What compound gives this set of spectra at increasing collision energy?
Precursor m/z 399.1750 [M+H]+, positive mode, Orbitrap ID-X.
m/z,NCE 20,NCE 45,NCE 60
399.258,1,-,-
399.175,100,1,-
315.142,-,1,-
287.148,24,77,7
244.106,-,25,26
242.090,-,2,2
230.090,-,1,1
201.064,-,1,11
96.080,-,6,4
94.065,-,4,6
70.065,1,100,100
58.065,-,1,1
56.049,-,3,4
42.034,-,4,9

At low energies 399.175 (C17H22F3N6O2+) dominates the spectrum; 70.065 (C4H8N+) does so at high energies.
What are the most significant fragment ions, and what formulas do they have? 287.148 C13H18F3N4+, 244.106 C11H13F3N3+, 201.064 C9H8F3N2+, 70.065 C4H8N+. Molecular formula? C17H21F3N6O2. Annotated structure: O=C(CN1CCC(c2nc(C(F)(F)F)n3c2CNCC3)CC1)Nc1ccon1.
